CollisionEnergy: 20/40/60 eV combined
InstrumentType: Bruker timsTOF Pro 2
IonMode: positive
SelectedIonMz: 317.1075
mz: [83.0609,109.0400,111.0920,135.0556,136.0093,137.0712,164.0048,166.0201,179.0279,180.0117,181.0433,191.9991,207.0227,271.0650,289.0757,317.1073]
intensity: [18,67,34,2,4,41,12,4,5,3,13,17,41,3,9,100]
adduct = [M+H]+
neutral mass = 316.0994
candidate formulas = C15H16N4O2S (+2.6 ppm), C14H18ClFN2O3 (+3.9 ppm), C14H21Cl2F3 (+9.4 ppm); 60 CHNOPSFCl formulas within 10 ppm
formula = C15H16N4O2S
fragments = 207.0227 C9H7N2O2S+; 191.9991 C8H4N2O2S+; 181.0433 C8H9N2OS+; 164.0048 C7H4N2OS+; 137.0712 C7H9N2O+; 111.0920 C6H11N2+; 109.0400 C5H5N2O+; 83.0609 C4H7N2+
rdbe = 10
smiles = CCn1nc(C)cc1C(=O)Nc1nc2ccc(OC)cc2s1
